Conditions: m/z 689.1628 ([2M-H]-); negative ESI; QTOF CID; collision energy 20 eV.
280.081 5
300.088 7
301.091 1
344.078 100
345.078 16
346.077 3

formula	C15H17F2NO4S
smiles	O=C(O)C1CN(S(=O)(=O)c2ccc3c(c2)CCC3)CCC1(F)F
